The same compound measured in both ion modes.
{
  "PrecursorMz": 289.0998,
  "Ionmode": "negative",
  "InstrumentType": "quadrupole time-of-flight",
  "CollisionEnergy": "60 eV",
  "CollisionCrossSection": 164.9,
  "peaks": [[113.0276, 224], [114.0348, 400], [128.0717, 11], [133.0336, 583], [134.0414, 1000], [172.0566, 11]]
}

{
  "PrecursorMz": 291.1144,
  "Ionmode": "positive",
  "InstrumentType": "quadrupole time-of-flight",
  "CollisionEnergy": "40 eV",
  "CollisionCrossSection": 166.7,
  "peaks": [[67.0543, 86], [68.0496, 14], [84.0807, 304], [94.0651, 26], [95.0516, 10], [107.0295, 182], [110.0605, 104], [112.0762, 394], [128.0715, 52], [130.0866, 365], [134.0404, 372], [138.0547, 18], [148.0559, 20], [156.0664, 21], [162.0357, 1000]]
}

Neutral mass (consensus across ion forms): 290.1071 from 289.0998 as [M-H]-; 290.1071 from 291.1144 as [M+H]+
formula	C15H15FN2O3
fragments	from the [M-H]- precursor, 134.0414 C8H5FN-, 133.0336 C8H4FN-, 114.0348 C8H4N-, 113.0276 C8H3N-
smiles	O=C(O)C1CCN(C(=O)c2cc3cc(F)ccc3[nH]2)CC1
